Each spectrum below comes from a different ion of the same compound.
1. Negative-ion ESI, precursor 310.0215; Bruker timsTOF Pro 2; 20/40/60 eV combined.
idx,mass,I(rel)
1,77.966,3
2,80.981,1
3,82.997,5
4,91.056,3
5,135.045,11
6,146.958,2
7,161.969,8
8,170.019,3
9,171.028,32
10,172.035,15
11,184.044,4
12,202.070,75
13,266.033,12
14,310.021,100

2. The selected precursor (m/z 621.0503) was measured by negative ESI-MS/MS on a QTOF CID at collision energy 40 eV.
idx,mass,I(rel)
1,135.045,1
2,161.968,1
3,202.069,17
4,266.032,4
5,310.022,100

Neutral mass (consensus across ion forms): 311.0288 from 310.0215 as [M-H]-, 311.0288 from 621.0503 as [2M-H]-
Formula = C13H13NO4S2
Fragments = from the [M-H]- precursor, 266.033 C12H12NO2S2-, 184.044 C8H10NO2S-, 161.969 C4H4NO2S2-, 135.045 C8H7O2-, 82.997 C4H3S-
Smiles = O=C(O)c1cccc(CCNS(=O)(=O)c2cccs2)c1
